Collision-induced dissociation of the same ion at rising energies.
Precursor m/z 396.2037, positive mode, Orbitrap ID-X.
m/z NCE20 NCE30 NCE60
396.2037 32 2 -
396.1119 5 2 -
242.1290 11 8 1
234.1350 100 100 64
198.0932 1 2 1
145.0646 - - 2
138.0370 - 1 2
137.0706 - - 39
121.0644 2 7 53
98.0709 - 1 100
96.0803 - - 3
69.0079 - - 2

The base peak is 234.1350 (C11H16N5O+) when the collision energy is low and 98.0709 (C4H8N3+) when it is high.
Which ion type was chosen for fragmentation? [M+H]+. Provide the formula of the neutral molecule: C21H25N5O3. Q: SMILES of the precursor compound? CCCc1cc(=O)nc(-n2nc(C)cc2NC(=O)CCc2ccc(OC)cc2)[nH]1.
